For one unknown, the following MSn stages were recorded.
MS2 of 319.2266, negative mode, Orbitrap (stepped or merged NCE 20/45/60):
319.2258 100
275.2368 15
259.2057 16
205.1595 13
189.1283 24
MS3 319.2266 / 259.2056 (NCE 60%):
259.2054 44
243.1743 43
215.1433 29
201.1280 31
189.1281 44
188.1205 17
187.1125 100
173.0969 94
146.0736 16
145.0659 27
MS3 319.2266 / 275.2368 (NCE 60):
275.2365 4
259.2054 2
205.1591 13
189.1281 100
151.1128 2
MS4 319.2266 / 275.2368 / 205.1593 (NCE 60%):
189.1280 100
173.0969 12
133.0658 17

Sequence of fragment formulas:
C20H31O3-, minus C2H4O2 gives C18H27O-
C20H31O3-, minus CO2 gives C19H31O-, minus C5H10 gives C14H21O-
ADDUCT: [M-H]-
FORMULA: C20H32O3
SMILES: CC1=CC(=O)C2C(C)(C)CCCC2(C)C1CCC(C)CC(=O)O
NAME: 6-Oxocativic acid
